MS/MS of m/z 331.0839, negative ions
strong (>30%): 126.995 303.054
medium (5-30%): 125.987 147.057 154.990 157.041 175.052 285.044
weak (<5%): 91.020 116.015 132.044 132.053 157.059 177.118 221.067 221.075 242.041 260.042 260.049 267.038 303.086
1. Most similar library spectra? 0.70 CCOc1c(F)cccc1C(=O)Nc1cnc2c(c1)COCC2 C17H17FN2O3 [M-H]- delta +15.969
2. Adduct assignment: [M-H]-
3. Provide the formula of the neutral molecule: C17H17ClN2O3
4. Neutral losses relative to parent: C2H4 (ethylene) to 303.054; C2H6O (ethanol) to 285.044
5. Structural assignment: CCOc1cc(Cl)ccc1C(=O)NCc1cccc(C(N)=O)c1
6. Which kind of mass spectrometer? Bruker timsTOF Pro 2
7. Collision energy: 40 eV
8. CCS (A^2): 177.9
